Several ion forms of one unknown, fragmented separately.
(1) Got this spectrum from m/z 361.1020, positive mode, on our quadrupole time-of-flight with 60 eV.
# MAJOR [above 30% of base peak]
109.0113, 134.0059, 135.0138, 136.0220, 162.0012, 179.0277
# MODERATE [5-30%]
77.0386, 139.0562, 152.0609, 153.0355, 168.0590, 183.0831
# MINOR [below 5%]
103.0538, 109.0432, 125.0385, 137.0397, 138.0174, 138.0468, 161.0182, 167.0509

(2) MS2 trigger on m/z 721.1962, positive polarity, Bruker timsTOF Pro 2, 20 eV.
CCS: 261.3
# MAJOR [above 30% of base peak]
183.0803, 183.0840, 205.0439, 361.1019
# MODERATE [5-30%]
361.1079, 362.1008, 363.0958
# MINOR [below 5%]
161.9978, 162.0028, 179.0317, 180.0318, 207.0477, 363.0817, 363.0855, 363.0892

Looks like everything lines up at 360.0947 from 361.1020 as [M+H]+, 360.0945 from 721.1962 as [2M+H]+ neutral.
formula	C18H17FN2O3S
fragments	from the [M+H]+ precursor, 179.0277 C8H7N2OS+, 162.0012 C8H4NOS+, 136.0220 C7H6NS+, 135.0138 C7H5NS+, 134.0059 C7H4NS+
smiles	COc1cc(F)c(C(C)NC(=O)c2ccc3ncsc3c2)cc1OC
